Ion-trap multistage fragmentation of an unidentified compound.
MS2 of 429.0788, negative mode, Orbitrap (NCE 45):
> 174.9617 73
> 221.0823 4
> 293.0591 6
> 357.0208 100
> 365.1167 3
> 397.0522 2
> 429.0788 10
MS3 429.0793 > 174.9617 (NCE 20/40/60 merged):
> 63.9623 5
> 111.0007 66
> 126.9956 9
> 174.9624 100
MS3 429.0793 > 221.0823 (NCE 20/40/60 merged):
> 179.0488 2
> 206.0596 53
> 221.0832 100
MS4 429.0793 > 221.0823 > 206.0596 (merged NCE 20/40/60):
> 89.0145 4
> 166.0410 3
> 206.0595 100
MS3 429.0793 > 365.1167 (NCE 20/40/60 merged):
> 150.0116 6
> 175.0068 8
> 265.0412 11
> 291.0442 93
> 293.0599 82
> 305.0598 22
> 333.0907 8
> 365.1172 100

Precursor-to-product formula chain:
C20H18ClN4O3S- -(C14H14N4O)-> C6H4ClO2S-
C20H18ClN4O3S- -(C7H9ClO3S)-> C13H9N4- -(CH3)-> C12H6N4-
Precursor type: [M-H]-
What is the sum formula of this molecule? C20H19ClN4O3S
Deduced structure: c12ccccc1nc1c(S(=O)(=O)c3ccc(Cl)cc3)c(N)n(CCCOC)c1n2
